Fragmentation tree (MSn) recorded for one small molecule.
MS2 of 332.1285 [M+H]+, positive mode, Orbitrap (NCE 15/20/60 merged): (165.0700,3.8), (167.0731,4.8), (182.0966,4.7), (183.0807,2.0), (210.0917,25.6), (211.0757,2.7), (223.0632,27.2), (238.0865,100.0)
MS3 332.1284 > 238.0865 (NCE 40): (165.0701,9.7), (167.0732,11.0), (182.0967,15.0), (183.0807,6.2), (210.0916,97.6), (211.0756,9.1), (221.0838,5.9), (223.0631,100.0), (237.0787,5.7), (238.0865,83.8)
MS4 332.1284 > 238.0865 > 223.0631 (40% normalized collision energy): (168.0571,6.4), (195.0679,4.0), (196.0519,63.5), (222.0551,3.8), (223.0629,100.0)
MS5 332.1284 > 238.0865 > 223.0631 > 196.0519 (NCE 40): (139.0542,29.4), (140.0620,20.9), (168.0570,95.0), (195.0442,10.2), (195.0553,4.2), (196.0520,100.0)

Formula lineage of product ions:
C21H18NO3+ -(C6H6O)-> C15H12NO2+ -(CH3)-> C14H9NO2+ -(CHN)-> C13H8O2+
{"formula": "C21H17NO3", "name": "BHPI", "smiles": "Cc1cccc2c1NC(=O)C2(c1ccc(O)cc1)c1ccc(O)cc1"}
